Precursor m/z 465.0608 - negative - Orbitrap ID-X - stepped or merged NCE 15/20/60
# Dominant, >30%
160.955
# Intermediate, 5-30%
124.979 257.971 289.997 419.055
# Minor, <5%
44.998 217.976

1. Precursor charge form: [M+HCOO]-
2. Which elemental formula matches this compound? C20H18Cl2N2O4
3. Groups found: ester; amide; methoxy; benzene ring; indole; aryl chloride
4. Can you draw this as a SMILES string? COC(=O)C(Cc1c[nH]c2ccccc12)NC(=O)COc1ccc(Cl)cc1Cl
